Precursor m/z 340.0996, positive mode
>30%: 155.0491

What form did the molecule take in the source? [M+H]+. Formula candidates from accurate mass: C11H21N3O5S2 (+0.2 ppm), C10H21Cl2F2N3O3 (-1.4 ppm), C19H17NO3S (-1.7 ppm), C11H16ClF2N5O3 (+4.0 ppm); 38 CHNOPSFCl formulas within 5 ppm. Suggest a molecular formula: C19H17NO3S. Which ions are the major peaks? 155.0491 C11H7O+. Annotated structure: CCc1cc(C(=O)OC)c(NC(=O)c2cccc3ccccc23)s1. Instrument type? Orbitrap ID-X. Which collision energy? NCE 20%.
